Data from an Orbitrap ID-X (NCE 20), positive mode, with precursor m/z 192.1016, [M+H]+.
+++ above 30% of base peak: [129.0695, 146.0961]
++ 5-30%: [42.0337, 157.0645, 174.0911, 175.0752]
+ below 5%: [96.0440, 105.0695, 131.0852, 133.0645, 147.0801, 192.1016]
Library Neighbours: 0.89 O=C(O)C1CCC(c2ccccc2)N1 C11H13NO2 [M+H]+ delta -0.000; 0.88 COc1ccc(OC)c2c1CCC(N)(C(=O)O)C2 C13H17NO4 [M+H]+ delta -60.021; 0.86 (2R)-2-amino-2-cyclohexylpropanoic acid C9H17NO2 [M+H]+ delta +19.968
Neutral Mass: 191.0946
Formula: C11H13NO2
Smiles: c1cccc(C2CC(N)(C(=O)O)C2)c1
